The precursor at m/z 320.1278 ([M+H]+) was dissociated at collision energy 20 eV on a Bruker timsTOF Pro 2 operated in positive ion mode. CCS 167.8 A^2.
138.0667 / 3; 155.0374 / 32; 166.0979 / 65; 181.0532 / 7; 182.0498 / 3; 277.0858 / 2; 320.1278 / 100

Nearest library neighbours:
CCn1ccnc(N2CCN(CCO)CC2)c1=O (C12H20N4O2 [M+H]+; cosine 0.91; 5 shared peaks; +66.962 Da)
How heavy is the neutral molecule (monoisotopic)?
319.1200
Which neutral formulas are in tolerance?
C15H18ClN5O (+1.7 ppm), C11H23ClFNO6 (+2.3 ppm), C11H24F2NO3PS (+7.1 ppm), C8H23ClN5O4P (+9.1 ppm); 49 CHNOPSFCl formulas within 10 ppm
Anyone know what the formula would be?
C15H18ClN5O
Precursor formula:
C15H19ClN5O+
What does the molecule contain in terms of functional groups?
pyridine, piperazine, aryl chloride
Structural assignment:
CCn1ccnc(N2CCN(c3ccc(Cl)cn3)CC2)c1=O
